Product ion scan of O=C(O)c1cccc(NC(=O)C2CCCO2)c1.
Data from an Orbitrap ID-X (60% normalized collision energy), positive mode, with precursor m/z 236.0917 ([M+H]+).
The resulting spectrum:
71.0488 100
41.0384 19
43.0541 18
65.0383 6
121.0280 2
136.0390 2
